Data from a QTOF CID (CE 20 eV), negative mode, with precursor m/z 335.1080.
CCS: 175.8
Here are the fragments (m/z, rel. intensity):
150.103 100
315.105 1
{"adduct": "[M-H]-", "neutral_mass": "336.1153", "candidate_formulas": "C16H18ClFN4O (-0.1 ppm), C9H17F5N6S (-0.8 ppm), C15H25ClO4S (-2.8 ppm), C17H13FN6O (+5.3 ppm); 79 CHNOPSFCl formulas within 10 ppm", "formula": "C16H18ClFN4O", "precursor_ion": "C16H17ClFN4O-", "fragments": "150.103 C8H12N3-", "smiles": "O=C(NCc1ccc(Cl)cc1F)N1CCC(c2ccn[nH]2)CC1"}
